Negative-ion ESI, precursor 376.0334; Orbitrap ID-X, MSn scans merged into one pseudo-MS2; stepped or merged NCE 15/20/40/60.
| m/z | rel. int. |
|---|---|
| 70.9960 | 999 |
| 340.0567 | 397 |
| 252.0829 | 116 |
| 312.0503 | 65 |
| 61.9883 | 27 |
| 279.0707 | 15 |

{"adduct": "[M+Cl]-", "neutral_mass": "341.0634", "neutral_losses": "ClH (hydrogen chloride) to 340.0567", "formula": "C17H12FN3O2S", "smiles": "Cc1nnsc1C(=O)Nc1ccc(C(=O)c2ccc(F)cc2)cc1"}
